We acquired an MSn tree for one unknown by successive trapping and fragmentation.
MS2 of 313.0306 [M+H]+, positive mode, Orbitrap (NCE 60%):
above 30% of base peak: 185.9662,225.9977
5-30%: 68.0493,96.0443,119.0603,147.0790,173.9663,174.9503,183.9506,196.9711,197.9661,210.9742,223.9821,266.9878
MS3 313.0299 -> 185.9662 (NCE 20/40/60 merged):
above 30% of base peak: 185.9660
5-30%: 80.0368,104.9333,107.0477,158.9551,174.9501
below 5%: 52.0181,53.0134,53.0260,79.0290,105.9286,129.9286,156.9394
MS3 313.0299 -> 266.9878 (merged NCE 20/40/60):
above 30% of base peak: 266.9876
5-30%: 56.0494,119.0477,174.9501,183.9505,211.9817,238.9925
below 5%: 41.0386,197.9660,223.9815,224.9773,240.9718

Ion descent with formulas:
C11H14BrN4O2+ -(C6H9NO2)-> C5H5BrN3+
C11H14BrN4O2+ -(C2H6O)-> C9H8BrN4O+
{"formula": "C11H13BrN4O2", "smiles": "O=C1OCCN1C1CCN(c2ncc(Br)cn2)C1"}
